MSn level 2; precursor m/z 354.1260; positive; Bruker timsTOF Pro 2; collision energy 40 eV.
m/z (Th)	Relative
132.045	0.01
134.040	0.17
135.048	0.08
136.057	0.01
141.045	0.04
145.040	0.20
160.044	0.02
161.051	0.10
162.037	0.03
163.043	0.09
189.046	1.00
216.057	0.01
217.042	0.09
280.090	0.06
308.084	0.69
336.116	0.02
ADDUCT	[M+H]+
NEUTRAL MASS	353.1176
FORMULA	C19H16FN3O3
PRECURSOR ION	C19H17FN3O3+
FRAGMENTS	308.084 C17H11FN3O2+, 189.046 C10H6FN2O+, 161.051 C9H6FN2+
SMILES	c1cc(-n2ccc(=O)c(C(=O)Nc3ccccc3OCC)n2)ccc1F
